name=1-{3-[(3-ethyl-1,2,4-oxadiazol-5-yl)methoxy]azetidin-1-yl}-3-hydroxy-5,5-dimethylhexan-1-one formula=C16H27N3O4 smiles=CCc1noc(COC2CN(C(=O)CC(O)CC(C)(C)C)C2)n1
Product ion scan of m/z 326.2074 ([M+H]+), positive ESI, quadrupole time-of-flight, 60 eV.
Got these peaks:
**MAJOR (> 30 %)** 81.0459; 83.0865
**MODERATE (5–30 %)** 69.0456; 72.0457; 79.0545; 81.0594; 83.0503; 83.0611; 94.0659; 95.0241; 97.0761; 109.0408; 109.0772; 111.0575; 113.0706; 120.0817; 156.1155; 157.0612; 167.0830
Ion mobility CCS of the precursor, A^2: 186.6
